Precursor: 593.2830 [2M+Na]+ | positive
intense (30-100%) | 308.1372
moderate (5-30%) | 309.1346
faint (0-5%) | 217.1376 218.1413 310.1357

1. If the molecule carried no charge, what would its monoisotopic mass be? 285.1477
2. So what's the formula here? C16H19N3O2
3. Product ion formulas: 308.1372 C16H19N3NaO2+
4. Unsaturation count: 9
5. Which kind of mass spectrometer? Bruker timsTOF Pro 2
6. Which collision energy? 40 eV
7. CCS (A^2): 255.6
